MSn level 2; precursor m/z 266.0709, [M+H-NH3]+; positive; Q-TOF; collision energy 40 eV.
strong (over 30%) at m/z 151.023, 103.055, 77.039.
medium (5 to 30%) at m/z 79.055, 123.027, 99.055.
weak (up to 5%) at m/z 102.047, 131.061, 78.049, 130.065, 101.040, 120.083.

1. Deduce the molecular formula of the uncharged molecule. C10H14N6O2S
2. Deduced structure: CC(N)c1ccc(S(=O)(=O)Nc2nnn(C)n2)cc1
